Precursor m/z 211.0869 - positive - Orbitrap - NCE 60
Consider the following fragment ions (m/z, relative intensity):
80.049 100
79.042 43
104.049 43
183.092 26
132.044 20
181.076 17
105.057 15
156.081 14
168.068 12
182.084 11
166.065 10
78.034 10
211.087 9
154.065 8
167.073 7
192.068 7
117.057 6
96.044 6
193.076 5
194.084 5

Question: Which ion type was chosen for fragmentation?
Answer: [M+H]+
Question: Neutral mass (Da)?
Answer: 210.0793
Question: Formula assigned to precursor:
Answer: C13H11N2O+
Question: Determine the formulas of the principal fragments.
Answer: 104.049 C7H6N+; 80.049 C5H6N+; 79.042 C5H5N+
Question: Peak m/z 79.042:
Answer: C5H5N+
Question: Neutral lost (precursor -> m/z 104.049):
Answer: C6H5NO
Question: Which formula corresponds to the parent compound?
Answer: C13H10N2O
Question: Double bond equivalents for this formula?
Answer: 10
Question: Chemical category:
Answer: Carbonyl compounds
Question: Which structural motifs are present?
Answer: ketone; pyridine
Question: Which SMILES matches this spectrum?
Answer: c1cnccc1C(=O)C=Cc1cccnc1
